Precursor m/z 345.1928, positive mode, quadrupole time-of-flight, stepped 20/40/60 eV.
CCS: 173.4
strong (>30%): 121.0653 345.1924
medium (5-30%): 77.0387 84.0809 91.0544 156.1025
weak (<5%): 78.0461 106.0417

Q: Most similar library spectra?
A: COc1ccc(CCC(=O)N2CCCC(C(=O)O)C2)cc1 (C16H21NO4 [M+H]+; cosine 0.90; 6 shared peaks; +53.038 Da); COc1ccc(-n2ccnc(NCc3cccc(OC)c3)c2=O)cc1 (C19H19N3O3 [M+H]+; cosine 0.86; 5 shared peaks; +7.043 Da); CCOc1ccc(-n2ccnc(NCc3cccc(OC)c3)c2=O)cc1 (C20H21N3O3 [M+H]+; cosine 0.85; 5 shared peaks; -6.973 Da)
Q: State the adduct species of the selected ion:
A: [M+H]+
Q: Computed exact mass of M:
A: 344.1848
Q: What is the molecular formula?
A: C18H24N4O3
Q: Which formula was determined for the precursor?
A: C18H25N4O3+
Q: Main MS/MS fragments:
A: 121.0653 C8H9O+; 91.0544 C7H7+; 84.0809 C5H10N+
Q: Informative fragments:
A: 91.0544 = benzyl/tropylium, 84.0809 = tetrahydropyridinium (piperidine type), 77.0387 = phenyl
Q: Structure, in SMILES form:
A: COc1cccc(COC(C)C(=O)N2CCCC(n3cncn3)C2)c1
